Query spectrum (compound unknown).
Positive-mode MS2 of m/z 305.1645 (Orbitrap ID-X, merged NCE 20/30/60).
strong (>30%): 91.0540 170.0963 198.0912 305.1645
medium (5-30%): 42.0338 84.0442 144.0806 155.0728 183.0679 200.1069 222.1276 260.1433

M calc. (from [M+H]+): 305.1645 - 1.0073 = 304.1572 Da
At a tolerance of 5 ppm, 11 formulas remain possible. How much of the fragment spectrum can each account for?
C10H18F2N8O +0.2 ppm, 98%
C20H20N2O -1.1 ppm, 100%
C13H17FN8 +4.0 ppm, 71%
C17H21FN2O2 -4.9 ppm, 93%
Equal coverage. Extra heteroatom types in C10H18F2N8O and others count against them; C20H20N2O stands (-1.1 ppm, RDBE 12).
Fragments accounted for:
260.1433 C19H18N+, loss of formamide (or NH3 + CO) (CH3NO)
200.1069 C13H14NO+, loss of C7H7N
198.0912 C13H12NO+, loss of C7H9N
183.0679 C12H9NO+, loss of C8H12N
170.0963 C12H12N+, loss of C8H9NO
144.0806 C10H10N+, loss of C10H11NO
91.0540 C7H7+, loss of C13H14N2O; benzyl/tropylium
84.0442 C4H6NO+, loss of C16H15N
42.0338 C2H4N+, loss of C18H17NO
Possible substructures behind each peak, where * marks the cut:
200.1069 *C(=O)CCC(*)c1cn(C)c2ccccc12
198.0912 *C(=O)CCC(*)c1cn(C)c2ccccc12
170.0963 *CCC(*)c1cn(C)c2ccccc12
144.0806 *C(*)c1cn(C)c2ccccc12
Hence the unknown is Cn1cc(C2CCC(=O)N2Cc2ccccc2)c2ccccc21, corresponding to C20H20N2O.
